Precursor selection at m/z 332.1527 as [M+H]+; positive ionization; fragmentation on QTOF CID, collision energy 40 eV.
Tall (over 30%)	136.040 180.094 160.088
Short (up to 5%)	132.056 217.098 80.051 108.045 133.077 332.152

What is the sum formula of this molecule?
C16H18FN5O2
Give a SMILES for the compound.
Cn1cccc(C(=O)NCC2CC(F)CN2c2cccnn2)c1=O
